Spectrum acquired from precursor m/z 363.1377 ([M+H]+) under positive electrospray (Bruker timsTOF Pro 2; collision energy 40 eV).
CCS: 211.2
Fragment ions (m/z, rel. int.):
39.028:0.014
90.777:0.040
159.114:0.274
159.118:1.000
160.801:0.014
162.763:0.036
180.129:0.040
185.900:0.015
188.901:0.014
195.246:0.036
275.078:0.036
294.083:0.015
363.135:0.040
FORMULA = C18H22N2O4S
SMILES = O=C(NC(C)c1ccc2c(c1)CCCC2)c1ccc(S(=O)(=O)NC)o1
